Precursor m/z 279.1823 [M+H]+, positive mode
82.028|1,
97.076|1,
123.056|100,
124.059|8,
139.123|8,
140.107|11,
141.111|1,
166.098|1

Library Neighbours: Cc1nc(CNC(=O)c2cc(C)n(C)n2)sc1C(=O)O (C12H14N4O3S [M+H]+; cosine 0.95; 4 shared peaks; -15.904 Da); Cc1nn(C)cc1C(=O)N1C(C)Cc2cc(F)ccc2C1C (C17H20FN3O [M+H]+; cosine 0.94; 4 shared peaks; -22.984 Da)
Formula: C14H22N4O2
Smiles: Cc1c(C(=O)NCCN2CCCCCC2=O)cnn1C
Instrument: Bruker timsTOF Pro 2
Collision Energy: 40 eV
Ccs: 166.8
